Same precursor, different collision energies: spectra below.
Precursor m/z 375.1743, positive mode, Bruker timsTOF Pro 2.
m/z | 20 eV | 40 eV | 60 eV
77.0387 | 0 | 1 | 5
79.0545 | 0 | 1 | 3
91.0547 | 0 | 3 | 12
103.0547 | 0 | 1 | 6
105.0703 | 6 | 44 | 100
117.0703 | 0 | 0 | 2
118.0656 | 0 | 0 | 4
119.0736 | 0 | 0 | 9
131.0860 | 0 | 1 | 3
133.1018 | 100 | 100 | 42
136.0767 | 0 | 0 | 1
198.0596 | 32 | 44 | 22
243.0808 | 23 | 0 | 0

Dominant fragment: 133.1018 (C10H13+) at low energy, 105.0703 (C8H9+) at high energy.
Precursor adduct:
[M+H]+
Identify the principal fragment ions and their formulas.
198.0596 C9H12NO2S+; 133.1018 C10H13+; 105.0703 C8H9+; 91.0547 C7H7+
What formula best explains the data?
C20H26N2O3S
Identify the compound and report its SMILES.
c1cc(CC)ccc1C(C)NC(=O)CNc1cc(S(C)(=O)=O)ccc1C
